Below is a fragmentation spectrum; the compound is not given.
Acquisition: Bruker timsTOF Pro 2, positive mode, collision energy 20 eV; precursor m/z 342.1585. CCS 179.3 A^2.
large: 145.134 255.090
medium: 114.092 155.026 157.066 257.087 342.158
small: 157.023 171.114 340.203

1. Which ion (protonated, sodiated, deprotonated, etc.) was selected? [M+H]+
2. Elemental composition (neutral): C16H24ClN3O3
3. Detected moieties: methoxy, tertiary amine, urea, benzene ring, morpholine, aryl chloride
4. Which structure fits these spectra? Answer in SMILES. Clc1ccc(CNC(=O)N(C)CCN2CCOCC2)c(OC)c1
